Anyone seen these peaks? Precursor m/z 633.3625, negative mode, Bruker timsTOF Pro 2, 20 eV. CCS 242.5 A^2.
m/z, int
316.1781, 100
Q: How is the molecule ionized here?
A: [2M-H]-
Q: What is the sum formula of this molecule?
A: C16H23N5O2
Q: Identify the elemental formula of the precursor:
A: C32H45N10O4-
Q: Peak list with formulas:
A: 316.1781 C16H22N5O2-
